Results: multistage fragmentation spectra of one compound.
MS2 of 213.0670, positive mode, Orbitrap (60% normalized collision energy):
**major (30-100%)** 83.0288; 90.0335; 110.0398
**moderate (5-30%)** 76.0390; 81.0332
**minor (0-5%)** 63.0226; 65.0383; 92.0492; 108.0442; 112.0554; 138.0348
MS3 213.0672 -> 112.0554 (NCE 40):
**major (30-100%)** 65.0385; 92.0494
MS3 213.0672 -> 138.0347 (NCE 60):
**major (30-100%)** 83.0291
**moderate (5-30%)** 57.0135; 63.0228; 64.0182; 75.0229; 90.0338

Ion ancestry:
C9H10FN2O3+ -(C3H3NO3)-> C6H7FN+
C9H10FN2O3+ -(C2H5NO2)-> C7H5FNO+
Question: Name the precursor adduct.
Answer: [M+H]+
Question: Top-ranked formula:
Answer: C9H9FN2O3
Question: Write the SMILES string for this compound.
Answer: c1(F)ccccc1NC(=O)NCC(=O)O
